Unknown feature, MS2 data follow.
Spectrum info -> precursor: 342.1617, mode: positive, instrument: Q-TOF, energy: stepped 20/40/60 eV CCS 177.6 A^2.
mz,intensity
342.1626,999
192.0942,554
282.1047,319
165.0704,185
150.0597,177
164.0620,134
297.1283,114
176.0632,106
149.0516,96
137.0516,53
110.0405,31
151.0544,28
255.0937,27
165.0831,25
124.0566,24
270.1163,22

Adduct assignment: [M+H]+. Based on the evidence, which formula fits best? C19H20FN3O2. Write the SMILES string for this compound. COc1ccc(C2CN(c3nc4ccc(F)cc4n3C)CCO2)cc1.
